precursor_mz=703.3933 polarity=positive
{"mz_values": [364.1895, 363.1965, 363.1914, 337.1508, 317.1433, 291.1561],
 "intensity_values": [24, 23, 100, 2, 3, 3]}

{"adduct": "[2M+Na]+", "formula": "C18H24N6O", "precursor_ion": "C36H48N12NaO2+", "fragments": "363.1914 C18H24N6NaO+", "instrument": "Bruker timsTOF Pro 2", "collision_energy": "40 eV", "ccs": "255.4"}
